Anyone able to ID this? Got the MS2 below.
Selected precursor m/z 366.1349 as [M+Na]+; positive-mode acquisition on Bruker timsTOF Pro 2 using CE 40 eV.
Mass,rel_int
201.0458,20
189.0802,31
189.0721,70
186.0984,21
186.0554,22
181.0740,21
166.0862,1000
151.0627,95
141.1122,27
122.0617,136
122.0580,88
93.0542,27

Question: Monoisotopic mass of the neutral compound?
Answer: 343.1453
Question: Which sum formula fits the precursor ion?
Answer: C16H25NNaO5S+
Question: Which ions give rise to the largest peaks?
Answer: 166.0862 C9H12NO2+, 151.0627 C8H9NO2+, 122.0617 C7H8NO+
Question: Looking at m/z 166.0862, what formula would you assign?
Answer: C9H12NO2+
Question: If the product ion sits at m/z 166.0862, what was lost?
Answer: C7H13NaO3S
Question: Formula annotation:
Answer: C16H25NO5S
Question: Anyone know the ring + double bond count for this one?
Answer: 5
Question: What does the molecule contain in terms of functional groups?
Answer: methoxy, aniline nitrogen, sulfonamide, benzene ring
Question: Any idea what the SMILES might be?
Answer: COc1cc(C)c(NS(=O)(=O)CCOCC2CCC2)cc1OC
